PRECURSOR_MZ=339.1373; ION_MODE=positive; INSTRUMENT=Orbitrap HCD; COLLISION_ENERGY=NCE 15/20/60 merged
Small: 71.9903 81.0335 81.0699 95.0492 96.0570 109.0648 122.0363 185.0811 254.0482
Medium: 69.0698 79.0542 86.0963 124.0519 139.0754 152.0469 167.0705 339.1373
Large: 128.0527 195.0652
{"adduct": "[M+H]+", "formula": "C16H22N2O4S", "smiles": "COc1cc(C(=O)NC(=S)N2CCCCC2)cc(OC)c1OC"}
